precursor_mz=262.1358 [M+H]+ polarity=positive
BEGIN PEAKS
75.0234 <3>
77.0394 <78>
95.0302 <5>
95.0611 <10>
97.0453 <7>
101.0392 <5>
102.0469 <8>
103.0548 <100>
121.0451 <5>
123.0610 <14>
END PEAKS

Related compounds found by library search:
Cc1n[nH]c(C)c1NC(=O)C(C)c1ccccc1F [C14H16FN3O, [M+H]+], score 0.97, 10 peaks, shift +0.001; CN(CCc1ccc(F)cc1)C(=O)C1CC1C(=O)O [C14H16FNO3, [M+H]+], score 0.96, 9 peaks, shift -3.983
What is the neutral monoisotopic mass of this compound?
261.1277
Suggest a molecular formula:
C14H16FN3O
Deduced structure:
Cc1n[nH]c(C)c1NC(=O)C(C)c1cccc(F)c1
Instrument:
Bruker timsTOF Pro 2
Which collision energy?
60 eV
Collision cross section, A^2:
166.3
